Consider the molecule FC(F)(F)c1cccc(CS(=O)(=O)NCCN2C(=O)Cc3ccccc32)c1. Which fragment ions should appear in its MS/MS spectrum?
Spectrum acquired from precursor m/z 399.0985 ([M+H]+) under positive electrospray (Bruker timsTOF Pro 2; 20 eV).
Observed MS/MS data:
399.100, 0.25 / 379.092, 0.07 / 335.138, 1.00 / 318.110, 0.08 / 315.132, 0.05 / 223.054, 0.08 / 175.087, 0.04 / 160.077, 0.55 / 159.043, 0.39 / 132.082, 0.03
